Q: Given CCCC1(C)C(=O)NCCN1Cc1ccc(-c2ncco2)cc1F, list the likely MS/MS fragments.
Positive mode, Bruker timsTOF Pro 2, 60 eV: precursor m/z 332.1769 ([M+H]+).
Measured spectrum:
75.0235,9 101.0391,58 121.0453,21(C8H6F+) 128.0497,6(C9H6N+) 129.0459,7 146.0402,3(C9H5FN+) 148.0560,100(C9H7FN+) 176.0509,24(C10H7FNO+)
